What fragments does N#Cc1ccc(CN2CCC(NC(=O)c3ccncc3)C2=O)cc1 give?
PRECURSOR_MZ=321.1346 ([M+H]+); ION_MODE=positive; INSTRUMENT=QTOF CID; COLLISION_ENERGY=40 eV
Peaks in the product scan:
79.042	11	C5H5N+
94.066	11
105.045	41	C6H5N2+
116.050	17	C8H6N+
121.076	100	C7H9N2+
149.071	87	C8H9N2O+
161.072	17	C9H9N2O+
187.074	19
Collision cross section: 184.0
